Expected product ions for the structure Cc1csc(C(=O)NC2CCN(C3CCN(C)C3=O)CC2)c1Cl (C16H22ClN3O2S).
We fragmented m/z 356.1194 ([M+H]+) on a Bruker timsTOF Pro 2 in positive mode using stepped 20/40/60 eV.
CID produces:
99.092; 18 | 110.097; 23 | 127.087; 55 | 158.967; 38 | 181.134; 32 | 285.083; 16 | 356.120; 100
Collision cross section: 183.1
